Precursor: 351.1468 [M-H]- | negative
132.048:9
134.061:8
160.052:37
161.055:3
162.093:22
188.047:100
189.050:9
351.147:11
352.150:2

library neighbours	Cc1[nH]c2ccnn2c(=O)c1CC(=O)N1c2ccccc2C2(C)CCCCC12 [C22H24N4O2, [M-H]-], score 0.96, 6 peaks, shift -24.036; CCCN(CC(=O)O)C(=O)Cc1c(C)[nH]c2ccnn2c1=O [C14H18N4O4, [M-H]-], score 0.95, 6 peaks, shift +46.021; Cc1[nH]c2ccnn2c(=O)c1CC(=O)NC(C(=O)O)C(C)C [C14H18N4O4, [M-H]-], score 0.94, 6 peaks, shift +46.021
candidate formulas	C19H20N4O3 (+1.5 ppm), C16H26F2O4S (+5.9 ppm), C19H20F4N2 (-6.2 ppm), C14H26F2N4S2 (-7.4 ppm); 60 CHNOPSFCl formulas within 10 ppm
formula	C19H20N4O3
precursor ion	C19H19N4O3-
fragments	188.047 C9H6N3O2-, 162.093 C10H12NO-, 160.052 C8H6N3O-, 134.061 C8H8NO-
smiles	c1cnn2c(=O)c(CC(=O)N3CCC(C)c4cccc(O)c43)c(C)[nH]c12
instrument	Bruker timsTOF Pro 2
collision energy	stepped 20/40/60 eV
ccs	178.4
